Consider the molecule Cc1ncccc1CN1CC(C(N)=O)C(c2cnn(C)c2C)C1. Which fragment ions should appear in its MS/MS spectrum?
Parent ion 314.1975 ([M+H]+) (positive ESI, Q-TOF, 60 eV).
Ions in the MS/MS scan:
Product m/z	RA	label
77.0392	272	C6H5+
78.0344	111	C5H4N+
79.0549	200
93.0579	267	C6H7N+
106.0656	999	C7H8N+
108.0812	186	C7H10N+
109.0773	142	C6H9N2+
135.0912	47	C8H11N2+
